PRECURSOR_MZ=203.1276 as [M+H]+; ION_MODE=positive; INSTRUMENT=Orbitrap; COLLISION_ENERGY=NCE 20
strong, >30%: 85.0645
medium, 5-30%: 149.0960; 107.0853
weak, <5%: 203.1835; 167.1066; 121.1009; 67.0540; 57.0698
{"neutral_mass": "202.1205", "precursor_ion": "C10H19O4+", "fragments": "149.0960 C10H13O+, 121.1009 C9H13+, 107.0853 C8H11+, 85.0645 C5H9O+, 67.0540 C5H7+", "diagnostic_ions": "57.0698 = butyl cation", "formula": "C10H18O4", "rdbe": "2", "class": "Lipids and lipid-like molecules > Fatty Acyls > Fatty alcohols", "groups": "lactone; alcohol", "smiles": "CC(O)CCC(O)CC1CCC(=O)O1"}
